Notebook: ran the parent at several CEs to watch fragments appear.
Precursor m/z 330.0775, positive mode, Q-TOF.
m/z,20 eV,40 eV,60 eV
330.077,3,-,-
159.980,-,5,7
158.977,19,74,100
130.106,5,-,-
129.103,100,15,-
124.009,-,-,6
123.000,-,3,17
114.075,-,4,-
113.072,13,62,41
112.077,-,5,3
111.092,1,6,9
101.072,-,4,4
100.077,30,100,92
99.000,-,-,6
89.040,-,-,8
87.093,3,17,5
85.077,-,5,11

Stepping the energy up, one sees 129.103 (C6H13N2O+) lose its lead to 158.977 (C7H5Cl2+).
Q: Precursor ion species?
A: [M+H]+
Q: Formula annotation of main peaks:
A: 158.977 C7H5Cl2+; 129.103 C6H13N2O+; 123.000 C7H4Cl+; 113.072 C5H9N2O+; 100.077 C5H10NO+; 87.093 C4H11N2+; 85.077 C4H9N2+
Q: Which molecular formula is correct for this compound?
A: C14H17Cl2N3O2
Q: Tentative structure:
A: CN1CCN(C(=O)NCc2ccc(Cl)c(Cl)c2)CCC1=O
Q: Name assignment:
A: N-[(3,4-dichlorophenyl)methyl]-4-methyl-5-oxo-1,4-diazepane-1-carboxamide
